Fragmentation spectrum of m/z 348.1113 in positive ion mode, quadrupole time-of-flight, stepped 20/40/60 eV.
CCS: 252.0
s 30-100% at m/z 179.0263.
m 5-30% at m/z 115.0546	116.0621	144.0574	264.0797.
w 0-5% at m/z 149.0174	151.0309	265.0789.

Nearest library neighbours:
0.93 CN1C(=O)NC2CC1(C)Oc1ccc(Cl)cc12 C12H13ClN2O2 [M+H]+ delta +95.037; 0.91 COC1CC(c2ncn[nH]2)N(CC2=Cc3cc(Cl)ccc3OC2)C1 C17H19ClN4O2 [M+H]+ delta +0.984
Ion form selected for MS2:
[M+H]+
Formula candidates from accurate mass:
C17H18ClN3O3 (+1.0 ppm), C9H23FN5O2PS2 (+7.3 ppm), C10H23ClN3O6P (+7.8 ppm); 79 CHNOPSFCl formulas within 10 ppm
What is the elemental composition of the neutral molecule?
C17H18ClN3O3
Determine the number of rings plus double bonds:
10
Inferred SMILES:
Cc1nnc(C2CC(O)CN2CC2=Cc3cc(Cl)ccc3OC2)o1
Which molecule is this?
(3R,5R)-1-[(6-chloro-2H-chromen-3-yl)methyl]-5-(5-methyl-1,3,4-oxadiazol-2-yl)pyrrolidin-3-ol
